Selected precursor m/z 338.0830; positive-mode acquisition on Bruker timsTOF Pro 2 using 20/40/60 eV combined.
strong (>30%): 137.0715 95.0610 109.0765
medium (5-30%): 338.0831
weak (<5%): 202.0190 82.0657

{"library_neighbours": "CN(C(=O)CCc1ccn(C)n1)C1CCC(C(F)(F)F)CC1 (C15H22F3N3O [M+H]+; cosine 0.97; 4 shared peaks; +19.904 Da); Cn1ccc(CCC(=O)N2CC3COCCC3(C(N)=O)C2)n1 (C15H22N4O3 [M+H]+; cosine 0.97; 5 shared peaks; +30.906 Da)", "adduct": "[M+H]+", "neutral_mass": "337.0749", "formula": "C16H17Cl2N3O", "smiles": "Cn1ccc(CCC(=O)N2CCc3c(Cl)cc(Cl)cc3C2)n1"}
